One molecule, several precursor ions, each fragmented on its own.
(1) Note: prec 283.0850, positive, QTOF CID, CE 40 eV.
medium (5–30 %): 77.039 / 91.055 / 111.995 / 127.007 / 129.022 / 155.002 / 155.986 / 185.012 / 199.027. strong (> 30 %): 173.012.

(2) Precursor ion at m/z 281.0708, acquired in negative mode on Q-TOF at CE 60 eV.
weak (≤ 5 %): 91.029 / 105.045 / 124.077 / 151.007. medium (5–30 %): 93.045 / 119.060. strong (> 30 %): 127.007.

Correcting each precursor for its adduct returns 282.0777 from 283.0850 as [M+H]+; 282.0781 from 281.0708 as [M-H]-.
FORMULA: C13H15ClN2O3
FRAGMENTS: from the [M-H]- precursor, 127.007 C5H4ClN2-, 124.077 C7H10NO-, 119.060 C7H7N2-, 105.045 C6H5N2-, 93.045 C5H5N2-
SMILES: O=C(O)c1cnc(NC2CC(O)C23CCC3)c(Cl)c1
